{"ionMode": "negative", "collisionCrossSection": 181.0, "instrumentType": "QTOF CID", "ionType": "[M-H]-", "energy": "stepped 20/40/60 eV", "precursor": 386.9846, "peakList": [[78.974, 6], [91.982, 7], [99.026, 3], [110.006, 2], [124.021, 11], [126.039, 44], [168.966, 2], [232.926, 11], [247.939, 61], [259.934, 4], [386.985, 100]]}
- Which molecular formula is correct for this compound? C14H17BrN2O2S2
- Does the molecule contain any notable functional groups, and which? sulfonamide, benzene ring, thiazole, aryl bromide
- SMILES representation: CCc1cnc(CCNS(=O)(=O)Cc2cccc(Br)c2)s1
